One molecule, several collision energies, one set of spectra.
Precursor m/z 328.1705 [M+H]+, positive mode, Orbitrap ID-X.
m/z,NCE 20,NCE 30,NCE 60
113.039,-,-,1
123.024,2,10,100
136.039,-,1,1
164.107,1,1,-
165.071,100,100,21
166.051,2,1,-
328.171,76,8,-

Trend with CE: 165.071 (C10H10FO+) dominant early, 123.024 (C7H4FO+) dominant late.
fragments: 165.071 C10H10FO+, 123.024 C7H4FO+
formula: C20H22FNO2
smiles: c1cc(F)ccc1C(=O)CCCN1CCOC(c2ccccc2)C1
